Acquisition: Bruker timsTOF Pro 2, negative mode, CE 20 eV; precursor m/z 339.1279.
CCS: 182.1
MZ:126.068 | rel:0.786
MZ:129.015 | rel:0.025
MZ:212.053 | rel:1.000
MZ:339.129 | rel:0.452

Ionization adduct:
[M-H]-
Exact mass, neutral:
340.1347
Which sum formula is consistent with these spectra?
C15H18F2N4O3
Neutral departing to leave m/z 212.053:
C5H9N3O
Total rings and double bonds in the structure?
8
Proposed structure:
CN(C)Cc1nc(C(C)(C)NC(=O)c2cc(F)c(O)c(F)c2)no1
